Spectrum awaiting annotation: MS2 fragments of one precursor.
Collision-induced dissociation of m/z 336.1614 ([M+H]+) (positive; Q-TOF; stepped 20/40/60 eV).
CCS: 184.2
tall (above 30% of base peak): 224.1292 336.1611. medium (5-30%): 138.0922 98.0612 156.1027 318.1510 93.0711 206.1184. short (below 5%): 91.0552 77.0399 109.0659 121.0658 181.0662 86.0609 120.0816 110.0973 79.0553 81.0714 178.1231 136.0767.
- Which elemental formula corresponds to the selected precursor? C18H23FNO4+
- What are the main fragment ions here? 318.1510 C18H21FNO3+, 156.1027 C8H14NO2+, 98.0612 C5H8NO+
- Propose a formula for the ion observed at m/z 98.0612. C5H8NO+
- Precursor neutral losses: H2O (water) to 318.1510
- Deduce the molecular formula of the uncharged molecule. C18H22FNO4
- Total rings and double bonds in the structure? 8
- Can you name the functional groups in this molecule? carboxylic acid; amide; benzene ring; piperidine; aryl fluoride
- Any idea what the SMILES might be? O=C(O)C1CC12CCN(C(=O)CCCOc1cccc(F)c1)CC2
- Best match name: 6-[4-(3-fluorophenoxy)butanoyl]-6-azaspiro[2.5]octane-1-carboxylic acid
